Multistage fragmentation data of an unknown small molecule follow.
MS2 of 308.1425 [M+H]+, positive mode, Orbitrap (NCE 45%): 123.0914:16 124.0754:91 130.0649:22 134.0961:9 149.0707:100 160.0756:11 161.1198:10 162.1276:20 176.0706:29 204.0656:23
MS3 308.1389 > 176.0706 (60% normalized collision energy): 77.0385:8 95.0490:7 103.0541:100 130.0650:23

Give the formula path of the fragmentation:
C15H22N3O2S+ -(C5H12N2S)-> C10H10NO2+
{"formula": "C15H21N3O2S", "smiles": "Cc1nc(-c2c[nH]c(C(=O)NC(C)(C)C(C)(C)O)c2)cs1"}
